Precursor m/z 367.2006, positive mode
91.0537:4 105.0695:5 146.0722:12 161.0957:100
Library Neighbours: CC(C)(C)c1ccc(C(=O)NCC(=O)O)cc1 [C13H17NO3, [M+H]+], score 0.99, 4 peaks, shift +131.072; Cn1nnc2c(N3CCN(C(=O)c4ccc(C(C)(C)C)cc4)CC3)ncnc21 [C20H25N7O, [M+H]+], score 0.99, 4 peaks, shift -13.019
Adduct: [M+H]+
Neutral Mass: 366.1943
Formula: C22H26N2O3
Name: 4-tert-butyl-N-[4-methoxy-3-(2-oxopyrrolidin-1-yl)phenyl]benzamide
Smiles: COc1ccc(NC(=O)c2ccc(C(C)(C)C)cc2)cc1N1CCCC1=O
Instrument: Orbitrap ID-X
Collision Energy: NCE 60
